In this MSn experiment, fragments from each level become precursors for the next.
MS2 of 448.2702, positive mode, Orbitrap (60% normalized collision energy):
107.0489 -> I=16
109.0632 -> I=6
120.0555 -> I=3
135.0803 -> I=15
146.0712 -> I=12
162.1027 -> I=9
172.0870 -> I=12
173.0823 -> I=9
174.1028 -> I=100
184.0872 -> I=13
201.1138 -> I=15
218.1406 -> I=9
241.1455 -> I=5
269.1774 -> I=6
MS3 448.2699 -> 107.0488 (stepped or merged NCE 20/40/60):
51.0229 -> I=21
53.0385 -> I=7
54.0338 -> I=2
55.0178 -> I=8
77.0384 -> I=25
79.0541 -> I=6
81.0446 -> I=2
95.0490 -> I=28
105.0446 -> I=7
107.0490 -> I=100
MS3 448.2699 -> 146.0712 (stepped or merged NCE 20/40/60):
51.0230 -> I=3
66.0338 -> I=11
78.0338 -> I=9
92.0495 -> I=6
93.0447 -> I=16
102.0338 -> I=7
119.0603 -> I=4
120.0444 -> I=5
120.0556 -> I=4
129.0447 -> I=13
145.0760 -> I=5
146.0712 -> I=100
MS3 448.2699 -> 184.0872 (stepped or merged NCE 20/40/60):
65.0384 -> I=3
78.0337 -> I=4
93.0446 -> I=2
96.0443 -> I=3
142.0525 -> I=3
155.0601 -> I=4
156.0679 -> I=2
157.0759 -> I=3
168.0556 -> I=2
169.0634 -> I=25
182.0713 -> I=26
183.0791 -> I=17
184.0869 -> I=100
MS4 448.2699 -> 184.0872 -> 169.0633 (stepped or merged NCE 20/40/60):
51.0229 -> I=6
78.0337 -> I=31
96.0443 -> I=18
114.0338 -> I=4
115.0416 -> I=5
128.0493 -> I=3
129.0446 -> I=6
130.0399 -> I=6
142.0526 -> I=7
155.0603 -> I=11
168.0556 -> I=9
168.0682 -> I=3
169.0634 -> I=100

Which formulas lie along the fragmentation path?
C26H34N5O2+ -(C19H27N5O)-> C7H7O+
C26H34N5O2+ -(C18H26N2O2)-> C8H8N3+
C26H34N5O2+ -(C15H24N2O2)-> C11H10N3+ -(CH3)-> C10H7N3+
ADDUCT: [M+H]+
FORMULA: C26H33N5O2
SMILES: CCOc1ccc(CC(=O)N2CCC3(CC2)Nc2cccnc2N=C3NC2CCCC2)cc1
NAME: 1-[3'-(CYCLOPENTYLAMINO)-1'H-SPIRO[PIPERIDINE-4,2'-PYRIDO[2,3-B]PYRAZIN]-1-YL]-2-(4-ETHOXYPHENYL)ETHAN-1-ONE
